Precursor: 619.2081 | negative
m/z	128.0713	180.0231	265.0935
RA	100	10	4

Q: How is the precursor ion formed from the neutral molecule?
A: [2M-H]-
Q: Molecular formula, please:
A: C15H19ClN2O3
Q: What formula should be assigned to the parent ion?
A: C30H37Cl2N4O6-
Q: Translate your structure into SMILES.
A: CC1(C(=O)O)CCCN1CCC(=O)Nc1ccc(Cl)cc1
Q: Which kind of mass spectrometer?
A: Bruker timsTOF Pro 2
Q: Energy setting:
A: 60 eV
Q: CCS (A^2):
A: 258.1
